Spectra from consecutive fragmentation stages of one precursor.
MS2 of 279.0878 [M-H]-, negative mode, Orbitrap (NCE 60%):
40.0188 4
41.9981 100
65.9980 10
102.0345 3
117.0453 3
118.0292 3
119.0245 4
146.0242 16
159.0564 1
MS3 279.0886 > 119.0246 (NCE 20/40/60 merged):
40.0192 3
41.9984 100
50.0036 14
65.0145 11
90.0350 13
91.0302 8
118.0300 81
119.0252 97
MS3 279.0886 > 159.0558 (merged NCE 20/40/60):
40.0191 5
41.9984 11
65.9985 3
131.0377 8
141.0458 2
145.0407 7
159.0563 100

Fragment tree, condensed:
C15H11N4O2- -(C9H8N2O)-> C6H3N2O-
C15H11N4O2- -(C6H4N2O)-> C9H7N2O-
{"formula": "C15H12N4O2", "smiles": "Cc1noc(-c2ccccc2C(=O)Nc2ccncc2)n1"}
